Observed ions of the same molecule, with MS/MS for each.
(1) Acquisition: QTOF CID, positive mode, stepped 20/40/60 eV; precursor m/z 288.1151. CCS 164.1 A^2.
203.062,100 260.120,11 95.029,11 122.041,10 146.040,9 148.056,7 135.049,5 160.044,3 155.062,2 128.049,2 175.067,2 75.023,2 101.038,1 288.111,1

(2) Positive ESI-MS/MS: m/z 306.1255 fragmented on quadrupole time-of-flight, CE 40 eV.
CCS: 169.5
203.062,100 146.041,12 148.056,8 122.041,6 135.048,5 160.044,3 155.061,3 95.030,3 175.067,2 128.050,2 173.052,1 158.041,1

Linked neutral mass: 305.1184 from 288.1151 as [M+H-H2O]+, 305.1182 from 306.1255 as [M+H]+
FORMULA: C15H16FN3O3
FRAGMENTS: from the [M+H]+ precursor, 203.062 C11H8FN2O+; 160.044 C9H5FN2+; 155.061 C10H7N2+; 146.041 C9H5FN+
NAME: (2R)-2-{1-[1-(4-fluorophenyl)-4-methyl-1H-pyrazol-3-yl]-N-methylformamido}propanoic acid
SMILES: Cc1cn(-c2ccc(F)cc2)nc1C(=O)N(C)C(C)C(=O)O
